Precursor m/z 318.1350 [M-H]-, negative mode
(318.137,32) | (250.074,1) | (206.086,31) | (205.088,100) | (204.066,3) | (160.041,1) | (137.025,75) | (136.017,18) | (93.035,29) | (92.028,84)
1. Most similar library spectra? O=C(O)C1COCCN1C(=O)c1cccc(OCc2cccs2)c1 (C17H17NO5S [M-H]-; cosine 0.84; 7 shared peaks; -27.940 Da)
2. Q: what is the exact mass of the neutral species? 319.1420
3. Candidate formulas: C17H21NO5 (+1.0 ppm), C21H21NS (+8.8 ppm), C17H22ClN3O (-9.0 ppm), C9H24Cl2FN7 (-9.9 ppm); 37 CHNOPSFCl formulas within 10 ppm
4. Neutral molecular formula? C17H21NO5
5. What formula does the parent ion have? C17H20NO5-
6. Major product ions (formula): 206.086 C11H12NO3-; 205.088 C12H13O3-; 204.066 C11H10NO3-; 93.035 C6H5O-; 92.028 C6H4O-
7. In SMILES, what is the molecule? CC(C)=CCOc1cccc(C(=O)N2CCOCC2C(=O)O)c1
8. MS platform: Bruker timsTOF Pro 2
9. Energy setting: stepped 20/40/60 eV
10. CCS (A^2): 176.1
